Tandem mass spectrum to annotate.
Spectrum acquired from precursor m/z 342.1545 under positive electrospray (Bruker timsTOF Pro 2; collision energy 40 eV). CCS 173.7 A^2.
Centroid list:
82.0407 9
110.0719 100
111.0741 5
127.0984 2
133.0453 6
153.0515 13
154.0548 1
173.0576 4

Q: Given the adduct [M+H]+, what is the neutral mass? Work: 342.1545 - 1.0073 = 341.1472 Da.
43 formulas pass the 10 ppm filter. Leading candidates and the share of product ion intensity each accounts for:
C17H22ClF2N3 +0.6 ppm, 96%
C15H18F3N5O +2.6 ppm, 100%
C15H21F2N5S -4.0 ppm, 97%
C18H17F2N5 +5.9 ppm, 96%
Anyone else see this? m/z 173.0576 fits C9H8F3+ from C15H18F3N5O but nothing from C15H21F2N5S.
Looks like C15H18F3N5O is the answer: fragments fit, +2.6 ppm, RDBE 8.
Consistent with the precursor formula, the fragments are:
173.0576 C9H8F3+, loss of C6H11N5O
153.0515 C9H7F2+, loss of C6H12FN5O
133.0453 C9H6F+, loss of C6H13F2N5O
Possible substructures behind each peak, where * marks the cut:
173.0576 *C(C)c1ccccc1C(F)(F)F
What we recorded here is 3-[(2-ethyl-2H-1,2,3-triazol-4-yl)methyl]-1-{1-[2-(trifluoromethyl)phenyl]ethyl}urea, with formula C15H18F3N5O and SMILES CCn1ncc(CNC(=O)NC(C)c2ccccc2C(F)(F)F)n1.
